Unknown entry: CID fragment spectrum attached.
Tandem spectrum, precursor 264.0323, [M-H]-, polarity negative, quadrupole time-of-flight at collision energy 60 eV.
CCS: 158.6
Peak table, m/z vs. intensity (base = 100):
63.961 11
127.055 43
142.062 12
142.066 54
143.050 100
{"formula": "C12H11NO4S", "smiles": "O=C(O)CNS(=O)(=O)c1ccc2ccccc2c1", "name": "2-(naphthalene-2-sulfonamido)acetic acid"}
